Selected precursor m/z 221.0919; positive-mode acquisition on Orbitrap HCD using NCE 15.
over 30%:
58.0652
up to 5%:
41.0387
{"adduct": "[M+H]+", "formula": "C11H12N2O3", "rdbe": "7", "groups": "carboxylic acid, urea, benzene ring", "smiles": "O=C(Nc1ccc(C(=O)O)cc1)NC1CC1", "name": "4-[(cyclopropylcarbamoyl)amino]benzoic acid"}
